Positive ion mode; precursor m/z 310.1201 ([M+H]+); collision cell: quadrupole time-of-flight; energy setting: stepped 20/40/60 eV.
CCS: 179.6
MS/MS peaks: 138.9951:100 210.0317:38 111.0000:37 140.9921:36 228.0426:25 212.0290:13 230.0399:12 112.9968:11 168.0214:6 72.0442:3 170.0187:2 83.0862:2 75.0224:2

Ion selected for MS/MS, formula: C16H21ClNO3+
Give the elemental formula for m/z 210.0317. C10H9ClNO2+
Provide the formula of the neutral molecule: C16H20ClNO3
Total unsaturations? 7
Functional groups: ester; amide; benzene ring; aryl chloride
State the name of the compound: cyclohexyl 3-[(4-chlorophenyl)formamido]propanoate
Elucidated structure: O=C(CCNC(=O)c1ccc(Cl)cc1)OC1CCCCC1
